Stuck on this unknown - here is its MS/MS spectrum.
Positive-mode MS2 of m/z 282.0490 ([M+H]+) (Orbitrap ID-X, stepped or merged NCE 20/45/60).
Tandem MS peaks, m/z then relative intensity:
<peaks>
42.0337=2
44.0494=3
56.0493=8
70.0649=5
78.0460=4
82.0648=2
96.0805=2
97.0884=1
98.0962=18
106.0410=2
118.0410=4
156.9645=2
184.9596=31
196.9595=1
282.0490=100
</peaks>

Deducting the [M+H]+ adduct from the precursor gives 282.0490 - 1.0073 = 281.0417 Da.
The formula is C13H16BrNO (+0.7 ppm, RDBE 6).
Observed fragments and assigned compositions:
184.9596 C7H6BrO+, loss of C6H11N
98.0962 C6H12N+, loss of C7H5BrO
78.0460 C6H6+, loss of C7H11BrNO
70.0649 C4H8N+, loss of C9H9BrO
56.0493 C3H6N+, loss of C10H11BrO
Annotation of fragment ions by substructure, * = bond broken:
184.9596 *Cc1cc(Br)ccc1O*
98.0962 *CC1(*)CCNCC1
70.0649 *CCNCC*
ID: Brc1ccc2c(c1)CCC1(CCNCC1)O2  FORMULA: C13H16BrNO
